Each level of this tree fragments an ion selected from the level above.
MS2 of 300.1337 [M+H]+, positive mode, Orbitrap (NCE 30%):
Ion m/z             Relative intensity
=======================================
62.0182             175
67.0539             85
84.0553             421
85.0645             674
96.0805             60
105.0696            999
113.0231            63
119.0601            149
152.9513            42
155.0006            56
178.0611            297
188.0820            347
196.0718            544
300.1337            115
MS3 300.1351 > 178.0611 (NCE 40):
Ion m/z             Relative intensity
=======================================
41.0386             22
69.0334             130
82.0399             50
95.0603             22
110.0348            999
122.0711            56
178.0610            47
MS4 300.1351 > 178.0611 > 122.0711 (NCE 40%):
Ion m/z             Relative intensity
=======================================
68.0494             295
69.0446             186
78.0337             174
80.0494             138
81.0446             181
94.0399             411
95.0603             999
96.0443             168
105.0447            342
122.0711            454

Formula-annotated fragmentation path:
C16H18N3O3+ -(C8H10O)-> C8H8N3O2+ -(C2O2)-> C6H8N3+
- From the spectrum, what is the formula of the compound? C16H17N3O3
- Structure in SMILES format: CC(c1ccccc1)n1ccc(NC(=O)C2(C(=O)O)CC2)n1
